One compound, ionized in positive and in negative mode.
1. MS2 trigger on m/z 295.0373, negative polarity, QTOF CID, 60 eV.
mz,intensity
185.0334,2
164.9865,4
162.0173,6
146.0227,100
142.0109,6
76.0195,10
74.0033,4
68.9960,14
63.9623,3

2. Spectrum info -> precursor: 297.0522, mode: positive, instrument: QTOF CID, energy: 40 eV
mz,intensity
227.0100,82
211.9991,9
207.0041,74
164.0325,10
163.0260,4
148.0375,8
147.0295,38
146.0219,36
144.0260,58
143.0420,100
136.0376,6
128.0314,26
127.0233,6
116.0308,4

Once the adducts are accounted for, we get 296.0446 from 295.0373 as [M-H]-; 296.0449 from 297.0522 as [M+H]+.
Based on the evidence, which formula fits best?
C10H11F3N2O3S
What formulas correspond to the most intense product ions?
from the [M-H]- precursor, 164.9865 C5H2F3NS-, 146.0227 C6H3F3N-, 76.0195 C5H2N-, 74.0033 C5N-, 68.9960 CF3-
Elucidated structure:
FC(F)(F)c1ccc(S(=O)(=O)NC2CCOC2)cn1
Exam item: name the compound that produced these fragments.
N-(oxolan-3-yl)-6-(trifluoromethyl)pyridine-3-sulfonamide
